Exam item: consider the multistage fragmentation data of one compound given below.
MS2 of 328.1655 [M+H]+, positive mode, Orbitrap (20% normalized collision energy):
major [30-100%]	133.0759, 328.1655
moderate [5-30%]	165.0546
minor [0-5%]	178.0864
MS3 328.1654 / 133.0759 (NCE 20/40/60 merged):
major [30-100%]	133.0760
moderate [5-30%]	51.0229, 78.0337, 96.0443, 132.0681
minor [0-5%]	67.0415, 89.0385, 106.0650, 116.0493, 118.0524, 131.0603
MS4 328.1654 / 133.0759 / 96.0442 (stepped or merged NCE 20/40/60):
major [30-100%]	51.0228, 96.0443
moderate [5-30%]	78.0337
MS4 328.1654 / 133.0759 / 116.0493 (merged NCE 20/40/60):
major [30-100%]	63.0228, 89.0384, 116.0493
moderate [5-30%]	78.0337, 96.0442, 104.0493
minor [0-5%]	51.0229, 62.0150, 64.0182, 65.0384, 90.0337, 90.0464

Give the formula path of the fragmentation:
C18H22N3O3+, minus C10H13NO3 gives C8H9N2+, minus H3N gives C8H6N+
FORMULA: C18H21N3O3
SMILES: c1cccc(N2CC(N(C)C(=O)c3ccc(OC)c(OC)c3)C2)n1
